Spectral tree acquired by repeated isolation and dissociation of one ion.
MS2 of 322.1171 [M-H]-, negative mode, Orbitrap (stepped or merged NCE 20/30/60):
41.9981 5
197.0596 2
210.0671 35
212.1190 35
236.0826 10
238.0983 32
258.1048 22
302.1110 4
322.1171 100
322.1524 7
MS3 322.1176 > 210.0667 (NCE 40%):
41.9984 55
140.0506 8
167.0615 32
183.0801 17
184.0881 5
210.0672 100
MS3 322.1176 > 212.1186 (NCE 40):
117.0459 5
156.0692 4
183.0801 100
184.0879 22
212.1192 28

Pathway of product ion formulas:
C16H15F3N3O- -(C4H7F3)-> C12H8N3O-
C16H15F3N3O- -(C3HF3O)-> C13H14N3-
1. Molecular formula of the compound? C16H16F3N3O
2. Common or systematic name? 3,3,3-trifluoro-N-(3-{5H,6H,7H,8H-imidazo[1,2-a]pyridin-2-yl}phenyl)propanamide
3. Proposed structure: O=C(CC(F)(F)F)Nc1cccc(-c2cn3c(n2)CCCC3)c1
